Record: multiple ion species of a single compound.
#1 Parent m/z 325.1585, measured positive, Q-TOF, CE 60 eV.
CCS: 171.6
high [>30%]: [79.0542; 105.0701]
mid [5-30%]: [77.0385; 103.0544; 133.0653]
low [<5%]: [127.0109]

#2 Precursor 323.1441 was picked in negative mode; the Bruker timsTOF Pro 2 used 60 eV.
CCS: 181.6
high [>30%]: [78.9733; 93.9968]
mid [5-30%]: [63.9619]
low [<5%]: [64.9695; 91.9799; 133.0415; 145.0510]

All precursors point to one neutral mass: 324.1512 from 325.1585 as [M+H]+, 324.1514 from 323.1441 as [M-H]-.
Proposed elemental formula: C16H24N2O3S. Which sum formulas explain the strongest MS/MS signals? from the [M-H]- precursor, 93.9968 CH4NO2S-, 78.9733 HNO2S-, 63.9619 O2S-. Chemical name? N-{[1-(2,4-dimethylbenzoyl)piperidin-2-yl]methyl}methanesulfonamide. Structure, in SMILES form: Cc1ccc(C(=O)N2CCCCC2CNS(C)(=O)=O)c(C)c1.
